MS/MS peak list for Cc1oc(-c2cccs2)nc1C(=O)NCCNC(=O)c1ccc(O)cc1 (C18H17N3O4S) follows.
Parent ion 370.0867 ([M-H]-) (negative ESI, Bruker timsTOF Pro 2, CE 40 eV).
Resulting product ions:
S (30-100%): [93.0352, 132.0455, 162.0565, 164.0182, 206.0168]
M (5-30%): [82.9964, 166.0624, 250.0658]
Collision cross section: 187.7
